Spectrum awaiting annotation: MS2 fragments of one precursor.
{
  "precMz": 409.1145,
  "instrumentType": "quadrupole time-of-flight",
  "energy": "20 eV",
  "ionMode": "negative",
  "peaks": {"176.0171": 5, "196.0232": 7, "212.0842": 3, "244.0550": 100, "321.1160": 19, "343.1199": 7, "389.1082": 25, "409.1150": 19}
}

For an [M-H]- ion, the uncharged species has mass 409.1145 + 1.0073 = 410.1218 Da.
Candidate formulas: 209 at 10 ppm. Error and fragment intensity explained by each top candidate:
C14H19FN10S2 -0.4 ppm, 100%
C21H19FN4O2S +1.2 ppm, 100%
C13H15FN10O5 +1.7 ppm, 100%
Both C21H19FN4O2S and C14H19FN10S2 annotate the same product ions, yet the formula is C21H19FN4O2S (+1.2 ppm, RDBE 14).
Sub-formulas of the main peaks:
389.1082 C21H17N4O2S-, loss of hydrogen fluoride (FH)
244.0550 C12H10N3OS-, loss of C9H8FNO
176.0171 C9H6NOS-, loss of C12H12FN3O
Candidate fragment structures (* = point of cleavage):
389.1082 *c1ccccc1NC(=O)C(C)Sc1nnc2cc(C)c3ccc(OC)cc3n12
244.0550 *Sc1nnc2cc(C)c3ccc(OC)cc3n12
176.0171 *SC(C)C(=O)Nc1ccccc1*
Match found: C21H19FN4O2S / COc1ccc2c(C)cc3nnc(SC(C)C(=O)Nc4ccccc4F)n3c2c1
